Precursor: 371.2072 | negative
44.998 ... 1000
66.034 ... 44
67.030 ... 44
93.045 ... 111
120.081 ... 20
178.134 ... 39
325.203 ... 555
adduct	[M+HCOO]-
formula	C19H26N4O
precursor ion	C20H27N4O3-
fragments	325.203 C19H25N4O-, 178.134 C10H16N3-, 93.045 C5H5N2-, 67.030 C3H3N2-, 66.034 C4H4N-
neutral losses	CH2O2 (formic acid from the adduct) to 325.203
smiles	Cc1cccc(C)c1NC(=O)c1cnn(CCN2CCCCC2)c1
instrument	Orbitrap ID-X
collision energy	stepped or merged NCE 15/20/60
